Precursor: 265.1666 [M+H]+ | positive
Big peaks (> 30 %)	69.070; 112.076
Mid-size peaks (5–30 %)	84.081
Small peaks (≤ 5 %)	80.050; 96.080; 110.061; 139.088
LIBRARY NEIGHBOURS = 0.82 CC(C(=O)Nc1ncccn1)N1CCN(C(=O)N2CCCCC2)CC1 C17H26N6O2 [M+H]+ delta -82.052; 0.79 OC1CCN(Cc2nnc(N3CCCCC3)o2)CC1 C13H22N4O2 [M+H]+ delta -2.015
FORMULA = C13H20N4O2
PRECURSOR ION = C13H21N4O2+
GROUPS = lactam; tertiary amine; pyrazole
SMILES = Cn1nc(O)c2c1CN(CCC1CCNC1=O)CC2
INSTRUMENT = Bruker timsTOF Pro 2
COLLISION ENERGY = 60 eV
CCS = 161.1
